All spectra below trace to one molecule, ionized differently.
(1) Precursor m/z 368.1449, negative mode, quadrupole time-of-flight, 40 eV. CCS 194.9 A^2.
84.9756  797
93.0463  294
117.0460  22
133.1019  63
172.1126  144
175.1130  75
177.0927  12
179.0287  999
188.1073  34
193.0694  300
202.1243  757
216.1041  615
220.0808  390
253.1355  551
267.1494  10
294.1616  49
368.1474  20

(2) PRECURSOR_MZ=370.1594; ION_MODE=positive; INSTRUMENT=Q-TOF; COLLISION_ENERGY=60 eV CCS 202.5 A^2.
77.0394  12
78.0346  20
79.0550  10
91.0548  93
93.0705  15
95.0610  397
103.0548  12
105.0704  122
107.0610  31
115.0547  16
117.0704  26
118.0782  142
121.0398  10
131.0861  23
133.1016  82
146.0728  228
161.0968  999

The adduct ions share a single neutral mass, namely 369.1522 from 368.1449 as [M-H]-, 369.1521 from 370.1594 as [M+H]+.
{"formula": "C20H23N3O2S", "fragments": "from the [M-H]- precursor, 220.0808 C12H14NOS-; 216.1041 C13H14NO2-; 202.1243 C13H16NO-; 179.0287 C8H7N2OS-; 84.9756 C3HOS-", "smiles": "CC(C)(C)c1ccc(C(=O)N2CSCC2C(=O)Nc2ccncc2)cc1"}
